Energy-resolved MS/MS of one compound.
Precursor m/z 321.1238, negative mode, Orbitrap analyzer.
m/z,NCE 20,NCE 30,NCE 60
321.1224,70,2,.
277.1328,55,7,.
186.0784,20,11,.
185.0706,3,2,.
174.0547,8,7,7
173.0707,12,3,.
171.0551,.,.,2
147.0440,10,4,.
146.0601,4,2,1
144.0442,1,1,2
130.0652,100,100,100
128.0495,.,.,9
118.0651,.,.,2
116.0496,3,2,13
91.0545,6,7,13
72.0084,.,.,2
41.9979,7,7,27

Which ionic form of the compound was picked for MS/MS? [M-H]-. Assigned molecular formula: C19H18N2O3. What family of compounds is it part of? Organic acids and derivatives > Carboxylic acids and derivatives. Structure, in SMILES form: Cn1c(C(=O)NC(Cc2ccccc2)C(=O)O)cc2ccccc21. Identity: EiM08-36801.
